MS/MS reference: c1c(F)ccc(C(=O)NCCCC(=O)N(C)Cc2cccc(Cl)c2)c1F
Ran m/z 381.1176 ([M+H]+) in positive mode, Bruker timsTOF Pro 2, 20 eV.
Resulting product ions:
mass_to_charge = 87.0440; int = 5,
mass_to_charge = 125.0157; int = 4,
mass_to_charge = 141.0151; int = 100; annotation = C7H3F2O+,
mass_to_charge = 156.0580; int = 15; annotation = C8H11ClN+,
mass_to_charge = 223.0997; int = 6; annotation = C12H16ClN2+,
mass_to_charge = 224.0839; int = 26; annotation = C12H15ClNO+,
mass_to_charge = 226.0678; int = 51; annotation = C11H10F2NO2+,
mass_to_charge = 381.1183; int = 67; annotation = C19H20ClF2N2O2+
CCS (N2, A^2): 190.4
